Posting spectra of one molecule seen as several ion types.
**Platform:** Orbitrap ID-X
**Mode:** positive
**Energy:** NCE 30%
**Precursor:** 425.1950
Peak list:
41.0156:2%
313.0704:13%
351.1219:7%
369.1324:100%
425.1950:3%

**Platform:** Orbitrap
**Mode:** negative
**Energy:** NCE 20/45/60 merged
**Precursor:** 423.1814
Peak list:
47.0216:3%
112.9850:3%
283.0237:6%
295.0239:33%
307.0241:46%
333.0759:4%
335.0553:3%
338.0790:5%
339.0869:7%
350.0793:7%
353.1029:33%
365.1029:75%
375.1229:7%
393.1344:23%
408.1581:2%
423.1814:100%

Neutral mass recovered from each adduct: 424.1877 from 425.1950 as [M+H]+; 424.1887 from 423.1814 as [M-H]-.
What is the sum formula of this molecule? C25H28O6
Write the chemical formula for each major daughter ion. from the [M-H]- precursor, 393.1344 C23H21O6-, 375.1229 C23H19O5-, 353.1029 C20H17O6-, 339.0869 C19H15O6-, 283.0237 C15H7O6-
Candidate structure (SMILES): COc1cc2oc3cc(O)c(CC=C(C)C)c(O)c3c(=O)c2c(CC=C(C)C)c1OC
Name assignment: Cowaxanthone B
Typical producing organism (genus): Garcinia
